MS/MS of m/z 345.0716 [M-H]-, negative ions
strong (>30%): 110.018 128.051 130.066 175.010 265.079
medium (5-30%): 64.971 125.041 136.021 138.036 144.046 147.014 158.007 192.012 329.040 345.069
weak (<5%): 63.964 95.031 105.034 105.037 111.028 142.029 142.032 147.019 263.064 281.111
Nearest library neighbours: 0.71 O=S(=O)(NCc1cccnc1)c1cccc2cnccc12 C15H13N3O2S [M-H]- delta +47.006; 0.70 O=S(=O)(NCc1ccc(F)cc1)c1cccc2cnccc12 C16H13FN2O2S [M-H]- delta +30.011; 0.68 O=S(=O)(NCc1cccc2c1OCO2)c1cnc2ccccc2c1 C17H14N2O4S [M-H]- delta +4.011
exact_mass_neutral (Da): 346.0787
Identify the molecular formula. C17H15FN2O3S
Fragment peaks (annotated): 175.010 C9H5NOS-; 130.066 C9H8N-; 128.051 C9H6N-; 125.041 C7H6FO-; 110.018 C6H3FO-
Which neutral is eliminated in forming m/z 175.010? C8H9FNO2
What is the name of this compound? N-[(3-fluoro-5-methoxyphenyl)methyl]quinoline-3-sulfonamide
SMILES: c1(CNS(=O)(=O)c2cnc3ccccc3c2)cc(F)cc(OC)c1
Instrument: Bruker timsTOF Pro 2
Which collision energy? 40 eV
Collision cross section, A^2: 177.7
